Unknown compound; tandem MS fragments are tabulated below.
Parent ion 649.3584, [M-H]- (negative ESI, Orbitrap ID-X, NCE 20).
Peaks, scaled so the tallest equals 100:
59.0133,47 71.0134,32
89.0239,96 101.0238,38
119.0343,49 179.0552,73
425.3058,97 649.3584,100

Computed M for [M-H]-: 649.3584 + 1.0073 = 650.3657
5 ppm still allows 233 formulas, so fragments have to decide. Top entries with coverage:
C30H54F4O10 +0.6 ppm, 100%
C32H46N10O5 +0.6 ppm, 100%
C35H54O11 -1.4 ppm, 100%
Fragment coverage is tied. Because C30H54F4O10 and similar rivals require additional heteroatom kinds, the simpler C35H54O11 is chosen (-1.4 ppm; RDBE 9).
Product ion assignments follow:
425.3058 C28H41O3-, loss of C7H12O8
179.0552 C6H11O6-, loss of C29H42O5
119.0343 C4H7O4-, loss of C31H46O7
101.0238 C4H5O3-, loss of C31H48O8
89.0239 C3H5O3-, loss of C32H48O8
71.0134 C3H3O2-, loss of C32H50O9
59.0133 C2H3O2-, loss of C33H50O9; acetate or sugar cross-ring ion
Result: Fallaxsaponin A | C35H54O11 | C1CC2=C(CCC3(C(=O)O)CCC(C)(C)CC23)C2(C)CCC3C(C)(CC(O)C(OC4OC(CO)C(O)C(O)C4O)C3(C)C(=O)O)C12
